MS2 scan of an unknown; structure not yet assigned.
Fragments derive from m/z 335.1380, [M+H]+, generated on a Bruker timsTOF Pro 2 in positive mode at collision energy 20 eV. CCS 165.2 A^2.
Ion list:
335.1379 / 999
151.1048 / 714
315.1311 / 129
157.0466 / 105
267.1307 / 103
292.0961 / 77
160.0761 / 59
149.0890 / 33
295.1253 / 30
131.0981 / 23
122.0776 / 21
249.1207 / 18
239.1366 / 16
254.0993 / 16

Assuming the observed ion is [M+H]+, M is 335.1380 - 1.0073 = 334.1307 Da.
Mass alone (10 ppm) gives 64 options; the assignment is C15H18F4N2O2, error +0.8 ppm, RDBE 6.
Formulas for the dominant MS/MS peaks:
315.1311 C15H18F3N2O2+, loss of hydrogen fluoride (FH)
292.0961 C13H14F4NO2+, loss of C2H5N
267.1307 C14H17F2N2O+, loss of CH2F2O
160.0761 C10H10NO+, loss of C5H9F4NO
151.1048 C6H13F2N2+, loss of C9H6F2O2
149.0890 C6H11F2N2+, loss of C9H8F2O2
Solution: 1-[4-(2,2-difluoroethyl)piperazin-1-yl]-2-[3-(difluoromethoxy)phenyl]ethan-1-one (C15H18F4N2O2), SMILES O=C(Cc1cccc(OC(F)F)c1)N1CCN(CC(F)F)CC1.
